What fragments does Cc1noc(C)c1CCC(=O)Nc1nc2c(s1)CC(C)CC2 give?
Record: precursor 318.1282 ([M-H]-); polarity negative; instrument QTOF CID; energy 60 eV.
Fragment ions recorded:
strong (>30%): 83.0511 124.0109 [C5H4N2S-] 166.0566 [C8H10N2S-]
medium (5-30%): 77.0417 82.0292 [C4H4NO-] 82.0655 [C5H8N-] 106.0667 [C7H8N-] 109.0404 117.0430 124.0228 [C6H6NS-] 124.0790 125.0197 [C5H5N2S-] 125.0284 133.0754 [C8H9N2-] 140.0510 140.0550 [C7H10NS-] 152.0531 [C8H10NS-] 167.0663 [C8H11N2S-]
weak (<5%): 133.0393 [C7H5N2O-]
CCS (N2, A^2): 183.3
